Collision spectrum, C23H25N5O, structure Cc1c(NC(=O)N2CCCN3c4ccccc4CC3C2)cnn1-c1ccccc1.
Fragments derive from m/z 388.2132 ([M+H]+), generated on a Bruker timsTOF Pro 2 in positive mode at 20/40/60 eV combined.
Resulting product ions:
Ion m/z | height
--- | ---
118.065 | 4
130.066 | 8
132.079 | 5
144.081 | 12
145.079 | 7
146.095 | 9
157.076 | 10
158.083 | 3
161.108 | 6
170.097 | 3
172.088 | 6
189.139 | 49
200.083 | 100
215.118 | 4
388.213 | 3
CCS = 192.2
